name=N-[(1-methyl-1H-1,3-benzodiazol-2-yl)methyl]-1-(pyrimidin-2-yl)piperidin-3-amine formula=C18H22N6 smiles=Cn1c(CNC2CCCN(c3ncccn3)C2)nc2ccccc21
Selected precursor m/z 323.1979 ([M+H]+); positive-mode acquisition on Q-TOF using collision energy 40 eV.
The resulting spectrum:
ABUNDANT, > 30 %: 133.076 134.072 145.076 162.103. LESS ABUNDANT, 5–30 %: 108.056 160.087. LOW ABUNDANCE, ≤ 5 %: 92.050 96.081 191.130.
Ion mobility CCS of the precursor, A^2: 174.0
